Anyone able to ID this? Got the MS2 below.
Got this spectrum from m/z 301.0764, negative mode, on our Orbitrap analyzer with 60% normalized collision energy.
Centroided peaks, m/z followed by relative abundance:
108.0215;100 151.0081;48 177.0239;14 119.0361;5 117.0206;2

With [M-H]- as the ion type, we get M = 301.0764 + 1.0073 = 302.0837.
Against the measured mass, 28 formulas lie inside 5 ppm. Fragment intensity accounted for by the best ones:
C14H14N4O2S -0.2 ppm, 100%
C9H15ClN8S +2.6 ppm, 100%
C11H12F2N4O4 +3.4 ppm, 100%
C11H15FN4O3S -4.0 ppm, 100%
Same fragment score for C14H14N4O2S and C9H15ClN8S; reported formula C14H14N4O2S (error -0.2 ppm, RDBE 10).
Assign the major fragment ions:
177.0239 C7H5N4S-, loss of C7H8O2
151.0081 C5H3N4S-, loss of C9H10O2
119.0361 C5H3N4-, loss of C9H10O2S
108.0215 C6H4O2-, loss of C8H9N4S
Q: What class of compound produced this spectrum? Organoheterocyclic compounds / Imidazopyrimidines
The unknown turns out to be 6-[2-(4-methoxyphenoxy)ethylsulfanyl]-7H-purine; its formula is C14H14N4O2S and its SMILES is COc1ccc(OCCSc2ncnc3nc[nH]c23)cc1.
